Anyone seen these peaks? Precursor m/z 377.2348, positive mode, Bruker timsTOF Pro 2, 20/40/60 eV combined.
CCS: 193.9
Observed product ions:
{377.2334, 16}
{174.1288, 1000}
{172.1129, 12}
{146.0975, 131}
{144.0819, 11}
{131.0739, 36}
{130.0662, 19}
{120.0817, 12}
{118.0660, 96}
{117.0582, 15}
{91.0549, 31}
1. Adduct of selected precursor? [M+H]+
2. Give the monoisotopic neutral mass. 376.2263
3. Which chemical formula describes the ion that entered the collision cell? C23H29N4O+
4. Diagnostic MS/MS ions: 91.0549 = benzyl/tropylium
5. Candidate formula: C23H28N4O
6. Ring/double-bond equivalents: 12
7. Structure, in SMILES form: CC(C(=O)Nc1cccc(C#N)c1)N(C)Cc1ccccc1N1CCCCC1
